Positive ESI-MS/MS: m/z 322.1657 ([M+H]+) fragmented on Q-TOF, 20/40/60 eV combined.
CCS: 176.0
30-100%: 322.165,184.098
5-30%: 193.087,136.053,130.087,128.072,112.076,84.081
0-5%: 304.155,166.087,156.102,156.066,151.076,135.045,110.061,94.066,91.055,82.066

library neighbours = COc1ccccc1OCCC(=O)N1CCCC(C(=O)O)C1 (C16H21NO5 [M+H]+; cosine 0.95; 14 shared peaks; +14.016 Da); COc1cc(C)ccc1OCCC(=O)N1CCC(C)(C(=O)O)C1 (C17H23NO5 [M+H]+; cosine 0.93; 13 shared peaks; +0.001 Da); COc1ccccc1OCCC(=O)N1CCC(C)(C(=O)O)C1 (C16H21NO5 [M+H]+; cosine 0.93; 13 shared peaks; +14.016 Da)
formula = C17H23NO5
smiles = COc1cc(C)ccc1OCCC(=O)N1CCCC(C(=O)O)C1
